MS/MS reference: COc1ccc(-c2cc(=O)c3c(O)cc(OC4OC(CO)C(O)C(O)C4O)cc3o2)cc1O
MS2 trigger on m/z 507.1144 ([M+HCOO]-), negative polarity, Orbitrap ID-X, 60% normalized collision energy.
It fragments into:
283.0245; 0.03 (C15H7O6-) | 284.0319; 1.00 (C15H8O6-) | 299.0555; 0.37 (C16H11O6-)
